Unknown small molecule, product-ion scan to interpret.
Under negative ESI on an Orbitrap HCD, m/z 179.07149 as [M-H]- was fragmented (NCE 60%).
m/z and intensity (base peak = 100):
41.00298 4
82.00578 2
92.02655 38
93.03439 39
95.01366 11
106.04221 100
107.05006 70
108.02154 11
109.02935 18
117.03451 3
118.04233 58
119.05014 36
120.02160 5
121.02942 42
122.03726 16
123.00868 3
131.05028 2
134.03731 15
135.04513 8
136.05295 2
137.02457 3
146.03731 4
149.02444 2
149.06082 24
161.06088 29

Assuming [M-H]-, what neutral mass results? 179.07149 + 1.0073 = 180.0788 Da.
The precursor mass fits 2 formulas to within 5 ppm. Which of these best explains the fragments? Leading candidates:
C10H12O3 +0.7 ppm, 100%
C8H14F2S +1.9 ppm, 1%
Only C10H12O3 explains m/z 106.04221, assigning it to C7H6O-; C8H14F2S does not.
Note: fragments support C10H12O3 best. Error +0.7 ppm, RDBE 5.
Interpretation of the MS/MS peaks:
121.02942 C7H5O2-, loss of C3H6O
119.05014 C8H7O-, loss of C2H4O2
118.04233 C8H6O-, loss of C2H5O2
107.05006 C7H7O-, loss of C3H4O2
106.04221 C7H6O-, loss of C3H5O2
93.03439 C6H5O-, loss of C4H6O2
92.02655 C6H4O-, loss of C4H7O2
Pieces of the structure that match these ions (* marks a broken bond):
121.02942 *C(=O)c1ccc(O)c(*)c1
118.04233 *c1ccc(C(C)=O)cc1*
107.05006 *Cc1cc(*)ccc1O
106.04221 *Cc1cc(*)ccc1O
Classification: Organic oxygen compounds > Organooxygen compounds > Carbonyl compounds
Our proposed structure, CC(=O)c1ccc(O)c(CCO)c1, matches the formula C10H12O3.
